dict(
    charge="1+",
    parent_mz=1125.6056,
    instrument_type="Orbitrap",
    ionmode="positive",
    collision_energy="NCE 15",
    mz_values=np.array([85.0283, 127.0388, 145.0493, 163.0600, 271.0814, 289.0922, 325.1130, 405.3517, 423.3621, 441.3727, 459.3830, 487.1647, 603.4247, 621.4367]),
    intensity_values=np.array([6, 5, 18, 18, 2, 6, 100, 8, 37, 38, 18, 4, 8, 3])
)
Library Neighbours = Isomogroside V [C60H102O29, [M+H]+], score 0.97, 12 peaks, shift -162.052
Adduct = [M+H]+
Neutral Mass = 1124.5979
Formula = C54H92O24
Class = Lipids and lipid-like molecules > Steroids and steroid derivatives
Np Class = Terpenoids > Triterpenoids
Smiles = CC(CCC(OC1OC(COC2OC(CO)C(O)C(O)C2O)C(O)C(O)C1OC1OC(CO)C(O)C(O)C1O)C(C)(C)O)C1CCC2(C)C3CC=C4C(CCC(OC5OC(CO)C(O)C(O)C5O)C4(C)C)C3(C)C(O)CC12C
Name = Siamenoside I
